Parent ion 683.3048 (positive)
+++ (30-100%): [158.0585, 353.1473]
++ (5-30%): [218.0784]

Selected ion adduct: [2M+Na]+. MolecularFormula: C18H22N2O4. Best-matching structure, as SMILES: COc1ccc(COCC(=O)NCc2c(C)cc(C)[nH]c2=O)cc1. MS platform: Bruker timsTOF Pro 2. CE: 60 eV. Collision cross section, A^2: 253.8.
